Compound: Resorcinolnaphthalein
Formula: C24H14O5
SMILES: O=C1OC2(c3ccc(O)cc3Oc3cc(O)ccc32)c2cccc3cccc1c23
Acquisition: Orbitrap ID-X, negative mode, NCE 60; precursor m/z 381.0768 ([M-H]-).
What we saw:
- high: 335.070
- mid: 267.081 291.080 319.075 336.078
